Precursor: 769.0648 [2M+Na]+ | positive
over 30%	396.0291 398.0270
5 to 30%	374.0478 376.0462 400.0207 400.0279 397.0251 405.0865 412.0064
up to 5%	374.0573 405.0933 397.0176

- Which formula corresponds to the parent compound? C18H13Cl2N3O2
- Which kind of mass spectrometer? Bruker timsTOF Pro 2
- Which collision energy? 20 eV
- Collision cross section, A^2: 258.8
